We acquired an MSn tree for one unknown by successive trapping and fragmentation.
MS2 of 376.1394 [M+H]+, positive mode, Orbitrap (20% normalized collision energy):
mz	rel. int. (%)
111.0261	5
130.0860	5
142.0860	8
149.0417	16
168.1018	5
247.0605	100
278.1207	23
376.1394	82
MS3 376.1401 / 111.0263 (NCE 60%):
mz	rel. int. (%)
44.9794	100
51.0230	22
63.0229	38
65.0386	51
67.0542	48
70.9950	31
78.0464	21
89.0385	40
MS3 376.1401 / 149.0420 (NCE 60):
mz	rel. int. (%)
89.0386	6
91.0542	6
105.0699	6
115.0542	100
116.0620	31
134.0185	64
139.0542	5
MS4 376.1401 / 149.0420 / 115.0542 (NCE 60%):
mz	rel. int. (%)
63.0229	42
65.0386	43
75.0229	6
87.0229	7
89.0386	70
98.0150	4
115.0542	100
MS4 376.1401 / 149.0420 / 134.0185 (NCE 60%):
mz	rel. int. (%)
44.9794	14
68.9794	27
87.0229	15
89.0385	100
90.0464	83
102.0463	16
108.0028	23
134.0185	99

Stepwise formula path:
C20H26NO2S2+, minus C11H17NO2S gives C9H9S+, minus H2S gives C9H7+
C20H26NO2S2+, minus C11H17NO2S gives C9H9S+, minus CH3 gives C8H6S+
Formula	C20H25NO2S2
Class	Organoheterocyclic compounds > Piperidines > Piperidinecarboxylic acids and derivatives
Name	tiagabine
Smiles	N1(CCC=C(c2sccc2C)c2sccc2C)CCCC(C(=O)O)C1
